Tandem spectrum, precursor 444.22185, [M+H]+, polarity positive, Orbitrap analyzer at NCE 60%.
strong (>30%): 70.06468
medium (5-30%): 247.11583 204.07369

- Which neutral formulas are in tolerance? C20H28F3N5O3 (+0.3 ppm), C15H31F6N5OS (-1.8 ppm), C21H33NO9 (-2.2 ppm), C19H33ClF3N3O3 (-3.8 ppm), C23H35F2NOS2 (+4.0 ppm); 57 CHNOPSFCl formulas within 5 ppm
- What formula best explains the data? C20H28F3N5O3
- What's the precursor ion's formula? C20H29F3N5O3+
- Structure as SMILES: Cc1nc(N2CCN(C(=O)C3CCCN3C(=O)OC(C)(C)C)CC2)cc(C(F)(F)F)n1
